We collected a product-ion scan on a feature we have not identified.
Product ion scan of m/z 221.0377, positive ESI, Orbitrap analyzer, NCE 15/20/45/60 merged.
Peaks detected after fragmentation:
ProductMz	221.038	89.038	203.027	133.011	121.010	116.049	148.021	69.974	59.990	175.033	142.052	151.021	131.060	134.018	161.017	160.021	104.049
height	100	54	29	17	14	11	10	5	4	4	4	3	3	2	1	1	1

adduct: [M+H]+
formula: C10H8N2O2S
smiles: Nc1nc(C(=O)O)c(-c2ccccc2)s1
